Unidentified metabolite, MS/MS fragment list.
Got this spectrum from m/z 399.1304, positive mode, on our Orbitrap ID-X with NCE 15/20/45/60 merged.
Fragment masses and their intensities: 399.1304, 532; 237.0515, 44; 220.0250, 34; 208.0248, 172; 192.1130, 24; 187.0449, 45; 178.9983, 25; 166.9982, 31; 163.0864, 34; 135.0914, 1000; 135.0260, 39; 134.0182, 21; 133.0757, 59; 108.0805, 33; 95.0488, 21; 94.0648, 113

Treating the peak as [M+H]+ leaves a neutral of 399.1304 - 1.0073 = 398.1231 Da.
Candidates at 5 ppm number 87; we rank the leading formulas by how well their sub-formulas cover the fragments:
C20H22N4OS2 -1.0 ppm, 100%
C14H21F3N4O4S -1.1 ppm, 100%
C10H20F2N10OS2 0.0 ppm, 95%
C16H19FN4O7 -1.6 ppm, 94%
Fragment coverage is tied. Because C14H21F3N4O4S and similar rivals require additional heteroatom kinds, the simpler C20H22N4OS2 is chosen (-1.0 ppm; RDBE 12).
The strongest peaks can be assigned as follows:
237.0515 C11H13N2S2+, loss of C9H10N2O
220.0250 C11H10NS2+, loss of C9H13N3O
208.0248 C10H10NS2+, loss of C10H13N3O
187.0449 C11H9NS+, loss of C9H14N3OS
135.0914 C8H11N2+, loss of C12H12N2OS2
133.0757 C8H9N2+, loss of C12H14N2OS2
94.0648 C6H8N+, loss of C14H15N3OS2
Give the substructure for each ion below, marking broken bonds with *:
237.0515 *N1CCc2sc(-c3csc(C)n3)cc2C1
220.0250 *CCc1sc(-c2csc(C)n2)cc1C*
135.0914 *C1CCc2cnn(C)c2C1
133.0757 *C1CCc2cnn(C)c2C1
Verdict: Cc1nc(-c2cc3c(s2)CCN(C(=O)C2CCc4cnn(C)c4C2)C3)cs1 (formula C20H22N4OS2).
